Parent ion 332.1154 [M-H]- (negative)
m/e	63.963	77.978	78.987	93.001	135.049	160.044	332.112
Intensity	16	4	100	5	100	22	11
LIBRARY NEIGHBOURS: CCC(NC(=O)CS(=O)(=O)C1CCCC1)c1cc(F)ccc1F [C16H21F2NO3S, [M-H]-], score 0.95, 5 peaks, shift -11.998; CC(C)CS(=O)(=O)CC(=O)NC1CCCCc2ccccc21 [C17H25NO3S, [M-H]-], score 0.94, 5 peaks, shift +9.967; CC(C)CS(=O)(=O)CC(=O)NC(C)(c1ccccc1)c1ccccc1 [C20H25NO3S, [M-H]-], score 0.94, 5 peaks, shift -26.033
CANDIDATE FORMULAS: C14H24Cl2F3N (-3.3 ppm), C15H21F2NO3S (+5.0 ppm), C12H17F2N5O4 (-6.6 ppm); 55 CHNOPSFCl formulas within 10 ppm
FORMULA: C15H21F2NO3S
FRAGMENTS: 135.049 C5H11O2S-; 78.987 CH3O2S-; 63.963 O2S-
SMILES: CCC(NC(=O)CS(=O)(=O)CC(C)C)c1ccc(F)cc1F
INSTRUMENT: Bruker timsTOF Pro 2
COLLISION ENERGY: stepped 20/40/60 eV
CCS: 174.2
